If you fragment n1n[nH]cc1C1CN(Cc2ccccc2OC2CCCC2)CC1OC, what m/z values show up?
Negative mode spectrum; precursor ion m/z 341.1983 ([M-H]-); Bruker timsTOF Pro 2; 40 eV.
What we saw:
104.0387:4, 107.0497:9, 108.0566:9, 108.0831:2, 109.0283:5, 133.0505:6, 135.0673:35, 165.0770:24, 167.0940:100, 201.1138:3,
341.2007:5
Collision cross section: 183.8
